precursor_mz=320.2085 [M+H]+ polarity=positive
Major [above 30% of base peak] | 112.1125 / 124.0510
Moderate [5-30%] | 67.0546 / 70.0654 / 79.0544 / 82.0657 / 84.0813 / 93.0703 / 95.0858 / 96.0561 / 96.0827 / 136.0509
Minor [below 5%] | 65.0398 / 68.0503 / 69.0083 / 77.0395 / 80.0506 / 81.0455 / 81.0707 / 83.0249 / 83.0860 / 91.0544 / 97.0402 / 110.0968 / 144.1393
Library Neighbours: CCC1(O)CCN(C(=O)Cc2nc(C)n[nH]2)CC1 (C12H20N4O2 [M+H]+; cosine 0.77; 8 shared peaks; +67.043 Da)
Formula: C16H25N5O2
Precursor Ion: C16H26N5O2+
Fragments: 136.0509 C6H6N3O+; 124.0510 C5H6N3O+; 112.1125 C7H14N+; 96.0561 C4H6N3+; 95.0858 C7H11+; 84.0813 C5H10N+; 70.0654 C4H8N+; 67.0546 C5H7+
Diagnostic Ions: 84.0813 = tetrahydropyridinium (piperidine type)
Smiles: c1(C)cc(NC(=O)N2CCC(CCOC)CC2)nn1CCC#N
Name: N-[1-(2-cyanoethyl)-5-methyl-1H-pyrazol-3-yl]-4-(2-methoxyethyl)piperidine-1-carboxamide
Instrument: Bruker timsTOF Pro 2
Collision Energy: 60 eV
Ccs: 185.7
